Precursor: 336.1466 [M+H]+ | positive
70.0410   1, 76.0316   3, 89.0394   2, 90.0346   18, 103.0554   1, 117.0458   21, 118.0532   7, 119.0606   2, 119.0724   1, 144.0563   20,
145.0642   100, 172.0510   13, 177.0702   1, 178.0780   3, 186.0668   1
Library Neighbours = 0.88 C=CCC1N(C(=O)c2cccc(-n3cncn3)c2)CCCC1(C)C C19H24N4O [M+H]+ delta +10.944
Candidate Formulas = C17H22ClN3O2 (-2.2 ppm), C18H17N5O2 (+3.3 ppm), C12H19F2N5O4 (-3.5 ppm), C10H24F3N5S2 (-9.5 ppm); 47 CHNOPSFCl formulas within 10 ppm
Formula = C18H17N5O2
Rdbe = 13
Smiles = NC(=O)C(Cc1ccccc1)NC(=O)c1cccc(-n2cncn2)c1
Instrument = Bruker timsTOF Pro 2
Collision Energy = 60 eV
Ccs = 192.1
